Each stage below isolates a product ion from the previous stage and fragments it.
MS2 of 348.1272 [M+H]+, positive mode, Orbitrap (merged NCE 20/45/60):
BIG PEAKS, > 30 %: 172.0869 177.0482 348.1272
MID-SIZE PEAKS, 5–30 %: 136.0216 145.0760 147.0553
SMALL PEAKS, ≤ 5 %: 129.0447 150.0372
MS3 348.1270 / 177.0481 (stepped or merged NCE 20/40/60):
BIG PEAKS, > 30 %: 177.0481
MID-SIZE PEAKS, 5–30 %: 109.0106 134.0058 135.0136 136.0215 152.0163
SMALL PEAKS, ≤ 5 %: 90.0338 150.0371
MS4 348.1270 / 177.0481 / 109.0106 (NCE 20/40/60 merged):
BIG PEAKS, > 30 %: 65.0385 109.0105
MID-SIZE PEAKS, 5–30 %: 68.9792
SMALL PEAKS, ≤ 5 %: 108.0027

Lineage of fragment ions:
C19H18N5S+, minus C10H9N3 gives C9H9N2S+
1. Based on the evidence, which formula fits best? C19H17N5S
2. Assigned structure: c1ccc2snc(N3CCN(c4cnc5ccccc5n4)CC3)c2c1
